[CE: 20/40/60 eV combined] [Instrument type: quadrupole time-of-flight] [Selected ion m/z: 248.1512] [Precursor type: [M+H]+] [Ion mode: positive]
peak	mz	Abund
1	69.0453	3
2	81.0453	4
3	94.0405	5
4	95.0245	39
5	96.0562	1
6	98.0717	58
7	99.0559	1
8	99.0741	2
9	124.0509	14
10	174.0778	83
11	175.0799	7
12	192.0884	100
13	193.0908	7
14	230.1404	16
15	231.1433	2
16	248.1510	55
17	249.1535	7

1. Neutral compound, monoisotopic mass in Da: 247.1433
2. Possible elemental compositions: C12H17N5O (+2.5 ppm), C10H22N3O2P (-4.2 ppm), C12H25NS2 (+4.4 ppm), C11H21NO5 (+7.9 ppm); 7 CHNOPSFCl formulas within 10 ppm
3. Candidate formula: C12H17N5O
4. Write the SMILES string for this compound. O=C(Nc1cc(C)n(C(C)CC)n1)c1cn[nH]c1
